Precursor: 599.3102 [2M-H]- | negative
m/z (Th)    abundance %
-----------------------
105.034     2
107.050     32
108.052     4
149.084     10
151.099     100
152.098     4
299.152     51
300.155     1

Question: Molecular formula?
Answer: C16H20N4O2
Question: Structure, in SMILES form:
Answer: Cc1ccc(OCC(=O)N2CCC(c3nnc[nH]3)CC2)cc1
Question: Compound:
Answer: 2-(4-methylphenoxy)-1-[4-(4H-1,2,4-triazol-3-yl)piperidin-1-yl]ethan-1-one
Question: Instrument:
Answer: Bruker timsTOF Pro 2
Question: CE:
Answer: 60 eV
Question: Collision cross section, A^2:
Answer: 251.0
